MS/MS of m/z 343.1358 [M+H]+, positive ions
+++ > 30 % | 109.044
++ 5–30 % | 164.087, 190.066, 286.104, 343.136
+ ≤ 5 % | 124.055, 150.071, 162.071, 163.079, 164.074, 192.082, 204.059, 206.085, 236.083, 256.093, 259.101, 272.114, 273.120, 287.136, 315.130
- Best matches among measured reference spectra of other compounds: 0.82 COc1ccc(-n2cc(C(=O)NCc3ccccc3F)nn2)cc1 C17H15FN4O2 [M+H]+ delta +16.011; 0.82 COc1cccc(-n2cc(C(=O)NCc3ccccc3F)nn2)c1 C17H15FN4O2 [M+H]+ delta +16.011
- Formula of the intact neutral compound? C18H16F2N4O
- What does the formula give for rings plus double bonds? 12
- Propose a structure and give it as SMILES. Cc1ccc(F)cc1-n1nnc(C(=O)NCc2ccccc2F)c1C
- Instrument: Orbitrap ID-X
- CE: NCE 20%
